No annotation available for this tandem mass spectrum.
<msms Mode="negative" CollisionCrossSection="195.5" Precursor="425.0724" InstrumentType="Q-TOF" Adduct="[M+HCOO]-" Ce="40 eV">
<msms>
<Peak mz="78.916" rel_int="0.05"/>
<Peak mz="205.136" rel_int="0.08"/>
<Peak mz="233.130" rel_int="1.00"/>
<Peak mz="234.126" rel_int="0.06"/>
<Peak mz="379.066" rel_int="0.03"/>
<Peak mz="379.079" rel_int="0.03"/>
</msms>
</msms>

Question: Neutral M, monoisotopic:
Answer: 380.0736
Question: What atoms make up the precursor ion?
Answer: C18H22BrN2O5-
Question: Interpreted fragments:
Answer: 379.066 C17H20BrN2O3-; 233.130 C13H17N2O2-; 205.136 C12H17N2O-
Question: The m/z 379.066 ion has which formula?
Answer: C17H20BrN2O3-
Question: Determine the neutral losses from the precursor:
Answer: CH2O2 (formic acid from the adduct) to 379.066
Question: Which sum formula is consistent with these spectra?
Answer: C17H21BrN2O3
Question: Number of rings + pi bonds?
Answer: 8
Question: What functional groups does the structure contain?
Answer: amide; furan; aryl bromide
Question: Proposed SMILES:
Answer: O=C(CNC(=O)c1ccc(Br)o1)NC12CC3CC(CC(C3)C1)C2
Question: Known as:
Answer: N-(adamantan-1-yl)-2-[(5-bromofuran-2-yl)formamido]acetamide
